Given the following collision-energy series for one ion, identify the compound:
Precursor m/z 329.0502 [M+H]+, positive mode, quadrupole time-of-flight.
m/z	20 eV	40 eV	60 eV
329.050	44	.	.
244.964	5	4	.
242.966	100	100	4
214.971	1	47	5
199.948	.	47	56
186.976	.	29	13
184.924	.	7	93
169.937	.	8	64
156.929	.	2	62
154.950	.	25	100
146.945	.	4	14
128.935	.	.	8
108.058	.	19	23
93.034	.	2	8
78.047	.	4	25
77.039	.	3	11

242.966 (C9H8BrO3+) is most intense at low collision energy but is overtaken by 154.950 (C6H4Br+) at high collision energy.
Note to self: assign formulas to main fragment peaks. 242.966 C9H8BrO3+; 214.971 C8H8BrO2+; 199.948 C7H5BrO2+; 186.976 C7H8BrO+; 169.937 C6H3BrO+; 154.950 C6H4Br+; 108.058 C7H8O+; 77.039 C6H5+. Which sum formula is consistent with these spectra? C13H17BrN2O3. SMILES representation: COc1cc(C(=O)N2CCC(N)C2)cc(OC)c1Br.
